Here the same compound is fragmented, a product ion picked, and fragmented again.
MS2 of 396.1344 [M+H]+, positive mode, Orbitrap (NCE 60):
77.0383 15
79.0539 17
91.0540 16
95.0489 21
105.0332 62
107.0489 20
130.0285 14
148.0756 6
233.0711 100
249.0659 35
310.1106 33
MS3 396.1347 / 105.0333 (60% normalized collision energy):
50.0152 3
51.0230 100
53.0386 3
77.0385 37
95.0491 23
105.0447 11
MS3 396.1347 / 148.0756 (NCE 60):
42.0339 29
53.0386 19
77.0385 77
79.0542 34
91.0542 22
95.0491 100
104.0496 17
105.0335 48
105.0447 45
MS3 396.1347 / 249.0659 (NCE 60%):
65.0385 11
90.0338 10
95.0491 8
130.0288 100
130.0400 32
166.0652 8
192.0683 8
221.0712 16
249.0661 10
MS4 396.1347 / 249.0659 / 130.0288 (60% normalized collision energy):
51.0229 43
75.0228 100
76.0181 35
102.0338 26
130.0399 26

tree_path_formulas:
C24H18N3O3+, minus C17H13N3O2 gives C7H5O+
C24H18N3O3+, minus C15H8N2O2 gives C9H10NO+
C24H18N3O3+, minus C9H9NO gives C15H9N2O2+, minus C7H5NO gives C8H4NO+
Q: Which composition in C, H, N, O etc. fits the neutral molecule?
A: C24H17N3O3
Q: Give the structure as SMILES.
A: CN1C(=O)c2ccccc2-n2c(nc3ccccc3c2=O)C12OC2c1ccccc1
